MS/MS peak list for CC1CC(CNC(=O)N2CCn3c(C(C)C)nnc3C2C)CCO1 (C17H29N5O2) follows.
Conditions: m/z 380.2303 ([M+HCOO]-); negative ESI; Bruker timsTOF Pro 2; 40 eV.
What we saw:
|Ion m/z|Height|
|-----|-----|
|136.0874|202|
|137.0954|174|
|179.1307|999|
|180.1298|23|
|197.1298|20|
Ion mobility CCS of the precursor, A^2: 198.6
